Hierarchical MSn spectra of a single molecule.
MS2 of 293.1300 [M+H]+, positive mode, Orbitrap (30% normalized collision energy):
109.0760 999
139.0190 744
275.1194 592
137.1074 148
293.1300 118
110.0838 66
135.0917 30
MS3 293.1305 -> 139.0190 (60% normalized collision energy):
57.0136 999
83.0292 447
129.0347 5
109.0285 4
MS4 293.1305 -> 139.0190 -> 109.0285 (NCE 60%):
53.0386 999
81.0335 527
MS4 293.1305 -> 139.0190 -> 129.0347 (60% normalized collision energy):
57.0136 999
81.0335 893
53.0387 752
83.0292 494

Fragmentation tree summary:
C15H18FN2O3+ -(C8H14N2O)-> C7H4FO2+
Question: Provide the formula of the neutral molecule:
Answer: C15H17FN2O3
Question: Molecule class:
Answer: Benzene and substituted derivatives / Benzoic acids and derivatives
Question: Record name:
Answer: Acoramidis
Question: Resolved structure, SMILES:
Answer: Cc1n[nH]c(C)c1CCCOc1cc(C(=O)O)ccc1F
